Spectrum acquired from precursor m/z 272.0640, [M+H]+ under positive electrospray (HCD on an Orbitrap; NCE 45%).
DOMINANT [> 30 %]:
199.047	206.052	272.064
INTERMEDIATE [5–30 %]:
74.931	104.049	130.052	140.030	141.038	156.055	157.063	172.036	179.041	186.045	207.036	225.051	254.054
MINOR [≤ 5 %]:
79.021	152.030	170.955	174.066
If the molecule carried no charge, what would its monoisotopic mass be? 271.0569
Main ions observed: 254.054 C11H7F3N3O+; 225.051 C10H6F3N3+; 206.052 C10H6F2N3+; 186.045 C10H5FN3+; 174.066 C9H8N3O+; 157.063 C9H7N3+; 156.055 C9H6N3+
What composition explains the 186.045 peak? C10H5FN3+
Losses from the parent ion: H2O (water) to 254.054
Elemental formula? C11H8F3N3O2
Degrees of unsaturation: 8
Structural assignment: FC(F)(F)c1cc(C2CC2)nc2cc(C(=O)O)nn12
